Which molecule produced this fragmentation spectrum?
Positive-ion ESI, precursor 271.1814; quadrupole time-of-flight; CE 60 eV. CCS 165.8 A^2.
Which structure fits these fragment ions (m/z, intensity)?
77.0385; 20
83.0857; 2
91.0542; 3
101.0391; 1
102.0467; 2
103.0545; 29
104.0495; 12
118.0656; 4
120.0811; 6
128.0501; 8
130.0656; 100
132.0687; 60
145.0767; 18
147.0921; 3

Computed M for [M+H]+: 271.1814 - 1.0073 = 270.1741
How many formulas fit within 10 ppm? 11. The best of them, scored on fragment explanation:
C17H22N2O +3.4 ppm, 92%
C7H23FN8S -3.4 ppm, 25%
C7H20F2N8O +4.8 ppm, 25%
C10H19FN8 +9.1 ppm, 52%
Scoring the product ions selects C17H22N2O (mass error +3.4 ppm, RDBE 8).
Product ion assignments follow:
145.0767 C9H9N2+, loss of C8H14O
132.0687 C8H8N2+, loss of C9H15O
130.0656 C9H8N+, loss of C8H15NO
128.0501 C9H6N+, loss of C8H17NO
120.0811 C8H10N+, loss of C9H13NO
104.0495 C7H6N+, loss of C10H17NO
77.0385 C6H5+, loss of C11H18N2O; phenyl
Annotated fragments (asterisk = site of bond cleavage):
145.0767 *Nc1c(C)[nH]c2ccccc12
132.0687 *Nc1c(*)[nH]c2ccccc12
130.0656 *c1c(C)[nH]c2ccccc12
128.0501 *c1c(C)[nH]c2ccccc12
Answer: C17H22N2O, c1ccc2c(NC(=O)CC(C)(C)CC=C)c(C)[nH]c2c1
